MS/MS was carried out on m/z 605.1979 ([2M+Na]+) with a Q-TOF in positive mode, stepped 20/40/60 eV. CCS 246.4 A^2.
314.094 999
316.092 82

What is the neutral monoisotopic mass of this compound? 291.1041
Formula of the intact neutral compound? C14H17N3O2S
What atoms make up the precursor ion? C28H34N6NaO4S2+
